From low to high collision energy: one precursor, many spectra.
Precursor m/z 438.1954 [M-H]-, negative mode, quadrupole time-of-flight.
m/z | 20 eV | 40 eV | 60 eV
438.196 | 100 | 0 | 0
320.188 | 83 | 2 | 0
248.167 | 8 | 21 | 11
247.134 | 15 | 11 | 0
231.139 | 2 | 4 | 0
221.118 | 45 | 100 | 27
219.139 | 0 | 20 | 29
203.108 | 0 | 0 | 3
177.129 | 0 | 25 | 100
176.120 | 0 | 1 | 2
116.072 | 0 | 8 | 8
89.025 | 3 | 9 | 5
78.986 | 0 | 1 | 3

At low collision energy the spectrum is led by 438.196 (C22H32NO6S-); at high energy, 177.129 (C12H17O-) takes over.
1. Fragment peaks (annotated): 320.188 C18H26NO4-; 248.167 C15H22NO2-; 247.134 C15H19O3-; 221.118 C13H17O3-; 219.139 C14H19O2-; 177.129 C12H17O-
2. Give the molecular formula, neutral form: C22H33NO6S
3. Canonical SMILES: CCN(C(=O)C(C)OC(=O)c1cc(C(C)C)cc(C(C)C)c1O)C1CCS(=O)(=O)C1
